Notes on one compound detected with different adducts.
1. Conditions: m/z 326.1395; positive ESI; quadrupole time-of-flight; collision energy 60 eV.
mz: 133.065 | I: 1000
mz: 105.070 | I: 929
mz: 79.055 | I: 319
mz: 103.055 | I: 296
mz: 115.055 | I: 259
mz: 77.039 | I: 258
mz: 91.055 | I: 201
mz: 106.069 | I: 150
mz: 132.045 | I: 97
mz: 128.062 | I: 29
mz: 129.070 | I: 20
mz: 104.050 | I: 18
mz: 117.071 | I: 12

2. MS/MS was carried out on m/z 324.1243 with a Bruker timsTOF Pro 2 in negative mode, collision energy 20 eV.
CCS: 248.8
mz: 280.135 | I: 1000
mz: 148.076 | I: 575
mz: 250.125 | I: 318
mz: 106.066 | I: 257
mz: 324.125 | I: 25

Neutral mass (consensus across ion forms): 325.1322 from 326.1395 as [M+H]+; 325.1316 from 324.1243 as [M-H]-
What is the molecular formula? C19H19NO4. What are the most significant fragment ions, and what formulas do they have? from the [M-H]- precursor, 280.135 C18H18NO2-; 250.125 C17H16NO-; 148.076 C9H10NO-; 106.066 C7H8N-. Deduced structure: O=C(O)Cc1ccccc1NC(=O)CC1OCCc2ccccc21. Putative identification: 2-{2-[2-(3,4-dihydro-1H-2-benzopyran-1-yl)acetamido]phenyl}acetic acid.
